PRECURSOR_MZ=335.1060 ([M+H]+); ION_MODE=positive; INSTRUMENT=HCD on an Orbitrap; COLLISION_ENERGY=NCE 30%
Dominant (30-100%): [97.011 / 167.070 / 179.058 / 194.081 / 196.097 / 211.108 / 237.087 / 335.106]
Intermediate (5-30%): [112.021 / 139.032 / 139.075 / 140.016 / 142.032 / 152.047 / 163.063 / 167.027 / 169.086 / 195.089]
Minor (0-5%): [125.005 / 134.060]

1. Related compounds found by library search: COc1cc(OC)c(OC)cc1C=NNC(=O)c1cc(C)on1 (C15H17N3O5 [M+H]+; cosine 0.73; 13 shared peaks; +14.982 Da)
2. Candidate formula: C16H18N2O4S
3. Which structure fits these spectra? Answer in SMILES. O(C)c1cc(OC)c(C=NNC(=O)Cc2cccs2)cc1OC
